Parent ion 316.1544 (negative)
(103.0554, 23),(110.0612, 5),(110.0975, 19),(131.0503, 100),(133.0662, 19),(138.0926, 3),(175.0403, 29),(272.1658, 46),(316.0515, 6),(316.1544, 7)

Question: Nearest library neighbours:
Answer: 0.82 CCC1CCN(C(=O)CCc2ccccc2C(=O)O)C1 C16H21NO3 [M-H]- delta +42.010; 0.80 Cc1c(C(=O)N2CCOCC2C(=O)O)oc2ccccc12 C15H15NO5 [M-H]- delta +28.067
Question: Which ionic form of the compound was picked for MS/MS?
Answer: [M-H]-
Question: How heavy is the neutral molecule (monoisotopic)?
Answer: 317.1627
Question: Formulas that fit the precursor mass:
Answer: C13H24ClN5O2 (-0.6 ppm), C13H23F4NO3 (+0.9 ppm), C19H24FNS (+1.0 ppm), C18H23NO4 (-3.3 ppm), C9H25FN5O4P (-3.6 ppm); 13 CHNOPSFCl formulas within 5 ppm
Question: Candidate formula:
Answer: C18H23NO4
Question: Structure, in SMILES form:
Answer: O=C(O)C(CC(=O)N1CCC2(CCOCC2)C1)c1ccccc1
Question: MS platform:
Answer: Orbitrap ID-X, MSn scans merged into one pseudo-MS2
Question: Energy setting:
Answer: merged NCE 20/30/40/60
